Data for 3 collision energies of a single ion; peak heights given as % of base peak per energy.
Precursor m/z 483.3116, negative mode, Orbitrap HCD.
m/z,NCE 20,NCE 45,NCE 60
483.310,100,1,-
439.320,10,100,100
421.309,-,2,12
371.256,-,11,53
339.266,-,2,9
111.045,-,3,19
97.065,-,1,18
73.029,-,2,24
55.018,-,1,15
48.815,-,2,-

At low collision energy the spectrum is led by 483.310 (C30H43O5-); at high energy, 439.320 (C29H43O3-) takes over.
Question: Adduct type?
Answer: [M-H]-
Question: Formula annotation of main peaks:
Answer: 439.320 C29H43O3-, 421.309 C29H41O2-, 371.256 C24H35O3-, 111.045 C6H7O2-, 97.065 C6H9O-, 73.029 C3H5O2-, 55.018 C3H3O-
Question: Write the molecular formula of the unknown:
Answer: C30H44O5
Question: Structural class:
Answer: Lipids and lipid-like molecules > Prenol lipids > Triterpenoids
Question: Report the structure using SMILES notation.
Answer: CC(=CCCC(C(=O)O)C1CCC2(C)C3=C(CCC12C)C1(C)CCC(=O)C(C)(C)C1CC3)C(=O)O
Question: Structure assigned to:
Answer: (24E)-3-Oxolanosta-8,24-diene-21,26-dioic acid
